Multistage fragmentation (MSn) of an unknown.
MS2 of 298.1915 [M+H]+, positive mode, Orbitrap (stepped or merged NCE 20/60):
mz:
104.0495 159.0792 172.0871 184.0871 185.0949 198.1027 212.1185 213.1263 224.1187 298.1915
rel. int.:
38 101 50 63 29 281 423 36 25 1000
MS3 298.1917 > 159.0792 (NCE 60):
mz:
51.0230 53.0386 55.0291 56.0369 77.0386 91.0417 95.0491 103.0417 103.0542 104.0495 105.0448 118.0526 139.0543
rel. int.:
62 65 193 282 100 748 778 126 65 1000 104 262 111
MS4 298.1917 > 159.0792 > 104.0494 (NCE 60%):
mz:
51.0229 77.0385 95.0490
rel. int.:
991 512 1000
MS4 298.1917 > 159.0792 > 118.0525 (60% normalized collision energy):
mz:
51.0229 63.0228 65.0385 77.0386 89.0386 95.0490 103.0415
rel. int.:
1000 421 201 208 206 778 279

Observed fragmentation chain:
C18H24N3O+ -(C9H15O)-> C9H9N3+ -(C2H3N)-> C7H6N2+
Formula: C18H23N3O. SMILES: c1ccc(-c2nnc3n2CCCCC3C2CCOCC2)cc1.
